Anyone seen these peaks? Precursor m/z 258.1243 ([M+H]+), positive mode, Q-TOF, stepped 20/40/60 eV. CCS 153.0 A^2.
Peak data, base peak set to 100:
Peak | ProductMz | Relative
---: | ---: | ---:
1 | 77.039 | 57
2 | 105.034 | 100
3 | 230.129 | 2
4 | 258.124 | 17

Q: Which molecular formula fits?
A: C14H15N3O2
Q: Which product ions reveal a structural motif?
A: 105.034 = benzoyl, 77.039 = phenyl
Q: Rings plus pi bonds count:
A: 9
Q: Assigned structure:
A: O=C(c1ccccc1)N1CCCC(c2ncon2)C1
Q: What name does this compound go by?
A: 1-benzoyl-3-(1,2,4-oxadiazol-3-yl)piperidine
